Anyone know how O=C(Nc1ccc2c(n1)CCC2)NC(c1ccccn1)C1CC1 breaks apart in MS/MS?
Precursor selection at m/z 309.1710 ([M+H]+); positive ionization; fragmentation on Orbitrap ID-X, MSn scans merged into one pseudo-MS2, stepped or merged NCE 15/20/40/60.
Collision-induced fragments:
strong, above 30% of base peak: 91.0541, 117.0572, 132.0806, 136.0756, 149.1073, 161.0709
medium, 5-30%: 89.0385, 90.0463, 130.0650, 135.0915, 309.1719
weak, below 5%: 93.0572
